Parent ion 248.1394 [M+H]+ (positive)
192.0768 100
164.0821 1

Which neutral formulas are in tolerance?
C13H17N3O2 (+0.2 ppm), C8H18ClN7 (+3.7 ppm), C10H18FN3O3 (-4.4 ppm)
What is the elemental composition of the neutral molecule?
C13H17N3O2
Identify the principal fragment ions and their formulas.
192.0768 C9H10N3O2+
In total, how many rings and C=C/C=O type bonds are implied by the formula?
7
Functional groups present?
carboxylic acid, pyridine, pyrazole
Name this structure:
1-tert-butyl-3,6-dimethyl-1H-pyrazolo[3,4-b]pyridine-4-carboxylic acid
Annotated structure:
Cc1cc(C(=O)O)c2c(C)nn(C(C)(C)C)c2n1
Instrument:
Orbitrap ID-X
Energy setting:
30% (normalized)
